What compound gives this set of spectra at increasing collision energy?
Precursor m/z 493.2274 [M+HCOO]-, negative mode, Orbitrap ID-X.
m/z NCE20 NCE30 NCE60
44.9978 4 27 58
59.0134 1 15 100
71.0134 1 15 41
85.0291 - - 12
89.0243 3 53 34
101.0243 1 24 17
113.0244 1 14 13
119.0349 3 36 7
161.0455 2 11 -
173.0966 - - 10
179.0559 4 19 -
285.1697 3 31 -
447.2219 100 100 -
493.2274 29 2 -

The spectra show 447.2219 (C21H35O10-) as the strongest signal at low energy, with 59.0134 (C2H3O2-) taking its place at high energy.
Major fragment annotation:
447.2219 C21H35O10-, 285.1697 C15H25O5-, 179.0559 C6H11O6-, 173.0966 C12H13O-, 161.0455 C6H9O5-, 119.0349 C4H7O4-, 113.0244 C5H5O3-, 101.0243 C4H5O3-
Elemental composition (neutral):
C21H36O10
Output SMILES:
CC(C)(OC1OC(CO)C(O)C(O)C1O)C1CCC(O)(CO)C2CC(=O)C(C)(O)C2C1
State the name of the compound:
Atractyloside A
